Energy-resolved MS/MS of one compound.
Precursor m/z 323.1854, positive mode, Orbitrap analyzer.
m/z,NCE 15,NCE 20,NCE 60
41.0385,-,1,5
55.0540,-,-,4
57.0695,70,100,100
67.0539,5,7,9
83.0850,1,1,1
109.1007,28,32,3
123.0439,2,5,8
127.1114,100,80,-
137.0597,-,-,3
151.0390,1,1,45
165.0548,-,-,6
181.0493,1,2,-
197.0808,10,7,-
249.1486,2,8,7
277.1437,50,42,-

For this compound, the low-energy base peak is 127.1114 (C8H15O+) and the high-energy base peak is 57.0695 (C4H9+).
How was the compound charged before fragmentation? [M+H]+. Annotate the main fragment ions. 277.1437 C16H21O4+; 197.0808 C10H13O4+; 151.0390 C8H7O3+; 127.1114 C8H15O+; 109.1007 C8H13+; 57.0695 C4H9+. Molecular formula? C18H26O5. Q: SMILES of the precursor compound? C(CC)CCCCC(=O)c1c(O)cc(O)cc1CC(=O)OCC. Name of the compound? Cytosporone b. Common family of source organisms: Diaporthaceae.
